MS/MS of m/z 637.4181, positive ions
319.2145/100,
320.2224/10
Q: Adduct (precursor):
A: [2M+H]+
Q: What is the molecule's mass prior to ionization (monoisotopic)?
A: 318.2056
Q: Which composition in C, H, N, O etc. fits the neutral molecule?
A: C17H26N4O2
Q: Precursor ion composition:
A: C34H53N8O4+
Q: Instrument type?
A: Bruker timsTOF Pro 2
Q: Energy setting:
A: 40 eV
Q: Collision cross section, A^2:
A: 250.8
